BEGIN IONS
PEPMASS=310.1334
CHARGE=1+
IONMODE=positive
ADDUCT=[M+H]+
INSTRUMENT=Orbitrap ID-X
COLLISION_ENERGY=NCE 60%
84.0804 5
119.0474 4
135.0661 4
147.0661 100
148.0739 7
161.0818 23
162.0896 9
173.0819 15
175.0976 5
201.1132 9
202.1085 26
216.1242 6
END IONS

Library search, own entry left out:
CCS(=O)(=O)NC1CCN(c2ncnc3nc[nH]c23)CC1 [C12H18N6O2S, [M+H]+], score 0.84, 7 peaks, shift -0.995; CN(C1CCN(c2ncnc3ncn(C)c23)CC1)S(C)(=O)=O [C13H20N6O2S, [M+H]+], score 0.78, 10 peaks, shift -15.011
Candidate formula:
C13H19N5O2S
Which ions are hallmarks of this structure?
84.0804 = tetrahydropyridinium (piperidine type)
Rings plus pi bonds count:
7
Report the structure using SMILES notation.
CN(C1CCN(c2ncnc3[nH]ccc23)CC1)S(C)(=O)=O
